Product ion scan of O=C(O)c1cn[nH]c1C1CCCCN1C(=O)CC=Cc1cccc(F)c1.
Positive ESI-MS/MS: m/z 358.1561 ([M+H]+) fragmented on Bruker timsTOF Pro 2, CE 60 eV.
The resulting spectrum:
161.0720 (100), 135.0601 (90), 178.0982 (88), 115.0549 (69), 133.0767 (51), 133.0443 (50), 109.0452 (40), 106.0657 (32), 84.0817 (13), 125.0353 (11), 179.0822 (11), 80.0500 (11), 107.0612 (10), 113.0346 (9), 135.0917 (8), 132.0690 (8), 160.0875 (8), 149.0714 (7), 118.0531 (7), 116.0500 (7)
Ion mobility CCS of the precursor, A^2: 186.9
